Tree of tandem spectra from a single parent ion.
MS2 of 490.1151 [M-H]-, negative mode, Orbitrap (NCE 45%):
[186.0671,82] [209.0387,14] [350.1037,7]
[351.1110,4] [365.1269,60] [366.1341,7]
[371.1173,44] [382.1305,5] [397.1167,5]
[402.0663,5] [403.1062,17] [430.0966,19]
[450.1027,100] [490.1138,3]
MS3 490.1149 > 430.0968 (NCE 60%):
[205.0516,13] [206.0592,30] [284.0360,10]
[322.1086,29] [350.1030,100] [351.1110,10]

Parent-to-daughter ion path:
C22H19F3N5O3S- -(F3H3)-> C22H16N5O3S-
- Composition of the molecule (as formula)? C22H20F3N5O3S
- Which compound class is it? Quinolines and derivatives / Quinolones and derivatives
- Enter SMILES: CS(=O)(=O)c1cccc(CNc2nc(Nc3ccc4c(c3)CCC(=O)N4)ncc2C(F)(F)F)c1
